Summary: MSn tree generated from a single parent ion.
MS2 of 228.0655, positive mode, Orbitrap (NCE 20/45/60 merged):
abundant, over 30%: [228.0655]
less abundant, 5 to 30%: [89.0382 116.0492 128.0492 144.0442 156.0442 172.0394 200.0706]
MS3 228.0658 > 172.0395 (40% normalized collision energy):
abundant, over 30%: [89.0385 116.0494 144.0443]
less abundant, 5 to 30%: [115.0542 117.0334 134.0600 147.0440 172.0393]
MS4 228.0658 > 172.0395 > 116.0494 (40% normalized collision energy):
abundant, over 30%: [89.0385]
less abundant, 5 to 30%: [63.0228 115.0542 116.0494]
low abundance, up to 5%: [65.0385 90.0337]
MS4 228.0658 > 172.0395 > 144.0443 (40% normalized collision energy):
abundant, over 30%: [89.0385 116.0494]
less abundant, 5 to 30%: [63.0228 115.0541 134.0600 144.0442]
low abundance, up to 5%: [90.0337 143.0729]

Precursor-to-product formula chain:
C13H10NO3+ -(C3H4O)-> C10H6NO2+ -(C2O2)-> C8H6N+
C13H10NO3+ -(C3H4O)-> C10H6NO2+ -(CO)-> C9H6NO+
{"adduct": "[M+H-H2O]+", "formula": "C13H11NO4", "smiles": "O=C(O)c1c[nH]cc1-c1ccc2c(c1)OCCO2", "name": "4-(2,3-dihydro-1,4-benzodioxin-6-yl)-1H-pyrrole-3-carboxylic acid"}
